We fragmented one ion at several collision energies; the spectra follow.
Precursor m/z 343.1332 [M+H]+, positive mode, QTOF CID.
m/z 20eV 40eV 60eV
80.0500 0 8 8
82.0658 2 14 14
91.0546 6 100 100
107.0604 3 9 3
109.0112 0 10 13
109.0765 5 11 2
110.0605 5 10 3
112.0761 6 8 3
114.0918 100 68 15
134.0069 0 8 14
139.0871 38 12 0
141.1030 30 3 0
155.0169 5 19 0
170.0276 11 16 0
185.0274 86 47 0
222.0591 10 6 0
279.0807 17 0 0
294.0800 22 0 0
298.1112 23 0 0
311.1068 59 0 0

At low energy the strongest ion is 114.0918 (C6H12NO+), but at high energy 91.0546 (C7H7+) outgrows it.
formula	C15H22N2O5S
smiles	COCc1ccccc1S(=O)(=O)N1CCCC1(COC)C(N)=O
